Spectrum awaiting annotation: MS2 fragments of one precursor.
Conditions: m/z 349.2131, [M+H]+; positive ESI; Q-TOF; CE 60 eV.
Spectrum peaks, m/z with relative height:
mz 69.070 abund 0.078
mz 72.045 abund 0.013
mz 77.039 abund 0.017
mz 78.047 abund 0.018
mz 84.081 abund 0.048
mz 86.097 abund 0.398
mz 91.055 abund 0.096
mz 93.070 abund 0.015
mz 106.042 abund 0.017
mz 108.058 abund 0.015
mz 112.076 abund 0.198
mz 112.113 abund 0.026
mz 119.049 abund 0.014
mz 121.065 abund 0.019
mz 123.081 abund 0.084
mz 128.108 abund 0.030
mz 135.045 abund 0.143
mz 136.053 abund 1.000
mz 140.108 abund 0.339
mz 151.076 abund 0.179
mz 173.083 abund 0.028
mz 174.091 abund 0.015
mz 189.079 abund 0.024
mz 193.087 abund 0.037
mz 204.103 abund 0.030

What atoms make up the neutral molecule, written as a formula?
C19H28N2O4
Candidate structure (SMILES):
COc1cc(C)ccc1OCCC(=O)NCCC(=O)N1CCCCC1
